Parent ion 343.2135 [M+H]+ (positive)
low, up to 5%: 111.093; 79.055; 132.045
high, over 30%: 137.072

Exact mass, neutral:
342.2056
Top-ranked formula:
C19H26N4O2
What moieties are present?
amide; benzene ring; pyrazole
Connectivity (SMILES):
Cc1ccc(NC(=O)c2c(C)nn(C)c2C)cc1C(=O)N(C)C(C)C
Name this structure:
1,3,5-trimethyl-N-{4-methyl-3-[methyl(propan-2-yl)carbamoyl]phenyl}-1H-pyrazole-4-carboxamide
Instrument:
Bruker timsTOF Pro 2
CE:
60 eV
Collision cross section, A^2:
189.0
